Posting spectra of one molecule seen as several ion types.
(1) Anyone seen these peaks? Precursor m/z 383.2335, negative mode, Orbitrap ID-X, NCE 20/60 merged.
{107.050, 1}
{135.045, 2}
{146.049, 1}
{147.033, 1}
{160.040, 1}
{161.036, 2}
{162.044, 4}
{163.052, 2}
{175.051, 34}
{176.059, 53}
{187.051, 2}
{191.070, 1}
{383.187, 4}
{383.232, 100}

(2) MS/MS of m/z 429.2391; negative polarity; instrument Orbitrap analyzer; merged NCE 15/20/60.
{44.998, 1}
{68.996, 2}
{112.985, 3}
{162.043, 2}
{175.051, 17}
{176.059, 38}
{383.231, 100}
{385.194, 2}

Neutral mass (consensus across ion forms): 384.2408 from 383.2335 as [M-H]-; 384.2409 from 429.2391 as [M+HCOO]-
1. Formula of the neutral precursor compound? C23H32N2O3
2. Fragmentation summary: from the [M+HCOO]- precursor, 383.231 C23H31N2O3-; 176.059 C9H8N2O2-; 175.051 C9H7N2O2-
3. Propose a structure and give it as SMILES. OC1CCC2(C)C(CCC(C)C23Cc2c(O)cc4c(c2O3)C(N)=NC4)C1(C)C
